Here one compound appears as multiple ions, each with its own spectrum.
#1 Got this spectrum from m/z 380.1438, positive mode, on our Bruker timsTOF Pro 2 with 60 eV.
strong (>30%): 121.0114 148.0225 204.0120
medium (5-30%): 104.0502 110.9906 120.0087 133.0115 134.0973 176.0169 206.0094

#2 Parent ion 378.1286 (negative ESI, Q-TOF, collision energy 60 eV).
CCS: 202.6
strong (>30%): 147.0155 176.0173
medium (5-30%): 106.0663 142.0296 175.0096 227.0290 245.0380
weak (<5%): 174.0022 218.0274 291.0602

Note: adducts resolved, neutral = 379.1365 from 380.1438 as [M+H]+; 379.1359 from 378.1286 as [M-H]-.
FORMULA	C21H21N3O2S
FRAGMENTS	from the [M+H]+ precursor, 204.0120 C10H6NO2S+, 176.0169 C9H6NOS+, 148.0225 C8H6NS+, 120.0087 C6H2NO2+, 104.0502 C7H6N+
SMILES	Cc1cccc(N2CCN(C(=O)c3ccc(-c4cccs4)[nH]c3=O)CC2)c1
